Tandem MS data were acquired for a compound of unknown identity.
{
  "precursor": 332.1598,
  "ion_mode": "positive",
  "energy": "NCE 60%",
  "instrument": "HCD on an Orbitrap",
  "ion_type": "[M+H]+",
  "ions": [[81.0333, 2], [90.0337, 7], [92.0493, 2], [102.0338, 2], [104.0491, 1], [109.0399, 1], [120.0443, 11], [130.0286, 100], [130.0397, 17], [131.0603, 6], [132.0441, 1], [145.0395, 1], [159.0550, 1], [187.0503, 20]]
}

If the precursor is [M+H]+, then M = 332.1598 - 1.0073 = 331.1525 Da.
Of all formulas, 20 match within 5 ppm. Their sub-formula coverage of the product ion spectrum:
C11H22N7O3P +1.1 ppm, 19%
C18H22FN3S +2.0 ppm, 20%
C17H21N3O4 -2.1 ppm, 100%
C10H18FN9O3 +2.6 ppm, 19%
C10H21N9O2S -4.1 ppm, 19%
m/z 130.0286 fits C8H4NO+ from C17H21N3O4 but has no sub-formula in C18H22FN3S.
In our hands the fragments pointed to C17H21N3O4: -2.1 ppm, RDBE 9.
Can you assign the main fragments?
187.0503 C10H7N2O2+, loss of C7H15NO2
131.0603 C8H7N2+, loss of C9H15NO4
130.0286 C8H4NO+, loss of C9H18N2O3
120.0443 C7H6NO+, loss of C10H16N2O3
90.0337 C6H4N+, loss of C11H18N2O4
Hence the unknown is c1cccc(-c2nc(C)no2)c1C(=O)N1CCC(O)(COC)CC1, corresponding to C17H21N3O4.
